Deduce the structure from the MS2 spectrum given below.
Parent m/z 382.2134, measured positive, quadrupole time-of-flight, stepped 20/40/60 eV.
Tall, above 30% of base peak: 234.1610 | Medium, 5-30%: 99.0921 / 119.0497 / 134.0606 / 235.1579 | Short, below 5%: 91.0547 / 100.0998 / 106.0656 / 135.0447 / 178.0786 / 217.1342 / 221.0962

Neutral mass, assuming [M+H]+: 382.2134 - 1.0073 = 381.2061 Da.
Against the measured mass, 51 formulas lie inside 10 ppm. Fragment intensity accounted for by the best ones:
C22H27N3O3 +2.3 ppm, 100%
C16H28N7O2P +5.0 ppm, 100%
C15H24FN9O2 +6.4 ppm, 100%
Equal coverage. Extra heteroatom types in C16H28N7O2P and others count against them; C22H27N3O3 stands (+2.3 ppm, RDBE 11).
Main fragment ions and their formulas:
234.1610 C13H20N3O+, loss of C9H8O2
217.1342 C13H17N2O+, loss of C9H11NO2
134.0606 C8H8NO+, loss of C14H20N2O2
119.0497 C8H7O+, loss of C14H21N3O2
99.0921 C5H11N2+, loss of C17H17NO3
The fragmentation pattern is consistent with CN1CCN(Cc2cccc(C(=O)NC(C)(C(=O)O)c3ccccc3)c2)CC1, formula C22H27N3O3.
Be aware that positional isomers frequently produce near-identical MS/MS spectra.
